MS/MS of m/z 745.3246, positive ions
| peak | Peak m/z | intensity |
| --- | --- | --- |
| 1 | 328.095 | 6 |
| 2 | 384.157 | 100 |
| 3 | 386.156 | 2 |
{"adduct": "[2M+Na]+", "formula": "C18H24ClN5O", "instrument": "Bruker timsTOF Pro 2", "collision_energy": "40 eV", "ccs": "277.4"}
